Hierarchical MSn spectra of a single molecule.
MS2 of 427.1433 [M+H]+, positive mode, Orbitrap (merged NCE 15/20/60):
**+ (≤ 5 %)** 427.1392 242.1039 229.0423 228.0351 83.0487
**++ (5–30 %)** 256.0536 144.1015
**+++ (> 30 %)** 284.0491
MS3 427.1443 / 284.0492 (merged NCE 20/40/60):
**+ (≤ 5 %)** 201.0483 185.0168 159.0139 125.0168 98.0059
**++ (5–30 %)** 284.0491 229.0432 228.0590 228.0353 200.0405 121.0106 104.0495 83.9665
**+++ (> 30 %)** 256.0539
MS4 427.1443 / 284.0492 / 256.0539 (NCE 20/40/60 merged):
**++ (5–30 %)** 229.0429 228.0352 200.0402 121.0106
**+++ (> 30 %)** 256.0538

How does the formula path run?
C21H23N4O4S+, minus C7H13NO2 gives C14H10N3O2S+, minus CO gives C13H10N3OS+
- Which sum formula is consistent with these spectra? C21H22N4O4S
- What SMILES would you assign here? c12nc(-c3ccccc3)sc1c(C)nn(CC(=O)N1CCC3(CC1)OCCO3)c2=O
